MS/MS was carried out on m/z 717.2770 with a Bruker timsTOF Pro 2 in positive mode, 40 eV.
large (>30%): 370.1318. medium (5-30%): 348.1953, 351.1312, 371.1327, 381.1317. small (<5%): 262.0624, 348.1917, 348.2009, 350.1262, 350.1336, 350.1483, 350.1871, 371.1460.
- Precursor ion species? [2M+Na]+
- What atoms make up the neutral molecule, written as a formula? C18H19F2N3O2
- What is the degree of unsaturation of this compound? 10
